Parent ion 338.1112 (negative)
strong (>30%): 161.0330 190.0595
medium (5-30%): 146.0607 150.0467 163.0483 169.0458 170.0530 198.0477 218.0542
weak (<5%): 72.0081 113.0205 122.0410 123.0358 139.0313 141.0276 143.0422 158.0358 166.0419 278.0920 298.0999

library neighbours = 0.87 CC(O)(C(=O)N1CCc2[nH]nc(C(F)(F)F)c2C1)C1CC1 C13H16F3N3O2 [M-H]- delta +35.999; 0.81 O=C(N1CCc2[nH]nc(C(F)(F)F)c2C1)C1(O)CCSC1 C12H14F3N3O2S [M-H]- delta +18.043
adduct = [M-H]-
neutral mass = 339.1195
formula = C16H16F3N3O2
precursor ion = C16H15F3N3O2-
smiles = O=C(C(O)Cc1ccccc1)N1CCc2[nH]nc(C(F)(F)F)c2C1
name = (2S)-2-hydroxy-3-phenyl-1-[3-(trifluoromethyl)-1H,4H,5H,6H,7H-pyrazolo[4,3-c]pyridin-5-yl]propan-1-one
instrument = Bruker timsTOF Pro 2
collision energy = 40 eV
ccs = 179.8
